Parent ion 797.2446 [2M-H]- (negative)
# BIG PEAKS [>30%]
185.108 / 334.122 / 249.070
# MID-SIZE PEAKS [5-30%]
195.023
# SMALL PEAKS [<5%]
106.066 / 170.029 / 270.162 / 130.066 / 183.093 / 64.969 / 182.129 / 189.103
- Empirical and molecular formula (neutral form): C17H22FN3O5S
- State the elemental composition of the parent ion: C34H43F2N6O10S2-
- Major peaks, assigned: 249.070 C12H13N2O2S-, 106.066 C7H8N-
- Structure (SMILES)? Cc1cc(C(=O)O)c(F)c(S(=O)(=O)N2CCC3C(C2)NC(=O)N3C(C)C)c1
- Instrument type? Bruker timsTOF Pro 2
- Collision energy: 60 eV
- CCS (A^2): 276.5
